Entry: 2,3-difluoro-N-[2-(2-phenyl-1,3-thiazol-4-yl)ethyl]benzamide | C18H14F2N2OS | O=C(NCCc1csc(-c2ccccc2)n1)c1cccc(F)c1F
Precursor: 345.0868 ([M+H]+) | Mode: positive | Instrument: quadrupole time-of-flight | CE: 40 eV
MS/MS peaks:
    (85.011; 639)
    (87.007; 37)
    (104.050; 79)
    (113.020; 65) <C6H3F2+>
    (141.015; 737) <C7H3F2O+>
    (176.053; 48) <C10H10NS+>
    (188.054; 1000)
    (190.050; 60)
